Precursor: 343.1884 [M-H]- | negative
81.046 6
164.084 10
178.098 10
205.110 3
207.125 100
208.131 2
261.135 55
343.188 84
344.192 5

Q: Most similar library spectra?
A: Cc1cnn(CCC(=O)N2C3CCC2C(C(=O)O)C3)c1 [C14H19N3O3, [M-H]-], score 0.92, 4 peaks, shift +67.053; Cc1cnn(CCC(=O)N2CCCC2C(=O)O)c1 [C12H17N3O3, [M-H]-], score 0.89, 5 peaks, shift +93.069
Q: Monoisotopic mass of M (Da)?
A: 344.1961
Q: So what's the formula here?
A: C17H24N6O2
Q: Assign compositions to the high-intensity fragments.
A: 261.135 C13H17N4O2-; 207.125 C10H15N4O-; 164.084 C8H10N3O-
Q: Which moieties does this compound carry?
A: amide, pyrrolidine, pyrazole, pyrimidine
Q: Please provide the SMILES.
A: Cc1cnn(CCC(=O)N2CCC(c3cc(O)nc(N(C)C)n3)C2)c1
Q: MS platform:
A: Bruker timsTOF Pro 2
Q: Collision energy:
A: stepped 20/40/60 eV
Q: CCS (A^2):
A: 200.3
